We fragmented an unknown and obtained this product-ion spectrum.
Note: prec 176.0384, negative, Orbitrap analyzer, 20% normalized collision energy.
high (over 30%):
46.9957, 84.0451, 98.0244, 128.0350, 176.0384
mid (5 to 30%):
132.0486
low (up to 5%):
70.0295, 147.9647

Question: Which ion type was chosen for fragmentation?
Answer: [M-H]-
Question: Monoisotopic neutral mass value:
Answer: 177.0460
Question: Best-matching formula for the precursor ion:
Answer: C6H10NO3S-
Question: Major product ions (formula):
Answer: 132.0486 C5H10NOS-, 128.0350 C5H6NO3-, 98.0244 C4H4NO2-, 84.0451 C4H6NO-, 46.9957 CH3S-
Question: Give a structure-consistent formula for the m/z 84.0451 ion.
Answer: C4H6NO-
Question: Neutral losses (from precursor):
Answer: CO2 (carbon dioxide) to 132.0486; CH4S (methanethiol) to 128.0350
Question: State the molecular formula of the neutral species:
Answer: C6H11NO3S
Question: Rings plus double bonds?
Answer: 2
Question: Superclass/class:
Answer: Organic acids and derivatives > Carboxylic acids and derivatives
Question: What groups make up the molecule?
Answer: carboxylic acid, thioether
Question: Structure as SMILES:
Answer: CSCCC(NC=O)C(=O)O
Question: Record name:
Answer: N-formyl-L-methionine
